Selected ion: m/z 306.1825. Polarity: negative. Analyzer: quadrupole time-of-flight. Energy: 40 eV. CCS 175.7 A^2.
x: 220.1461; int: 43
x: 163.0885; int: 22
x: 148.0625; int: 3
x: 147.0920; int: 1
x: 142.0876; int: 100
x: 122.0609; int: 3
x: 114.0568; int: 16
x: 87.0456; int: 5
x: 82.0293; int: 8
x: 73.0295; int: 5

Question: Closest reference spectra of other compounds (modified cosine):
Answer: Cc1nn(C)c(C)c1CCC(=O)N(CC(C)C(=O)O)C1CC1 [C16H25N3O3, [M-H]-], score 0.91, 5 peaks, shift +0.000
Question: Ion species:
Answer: [M-H]-
Question: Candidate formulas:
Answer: C16H25N3O3 (+0.6 ppm), C11H26ClN7O (+3.4 ppm), C10H26N7O2P (+4.0 ppm), C15H30ClNO3 (-5.4 ppm), C9H22FN9O2 (+5.6 ppm); 14 CHNOPSFCl formulas within 10 ppm
Question: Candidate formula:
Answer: C16H25N3O3
Question: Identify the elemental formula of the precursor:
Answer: C16H24N3O3-
Question: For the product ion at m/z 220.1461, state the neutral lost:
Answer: C4H6O2
Question: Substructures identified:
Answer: carboxylic acid; amide; pyrazole
Question: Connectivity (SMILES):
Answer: Cc1nn(C)c(C)c1C(C)C(=O)N(CC(C)C(=O)O)C1CC1
Question: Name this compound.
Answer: 3-[N-cyclopropyl-2-(1,3,5-trimethyl-1H-pyrazol-4-yl)propanamido]-2-methylpropanoic acid
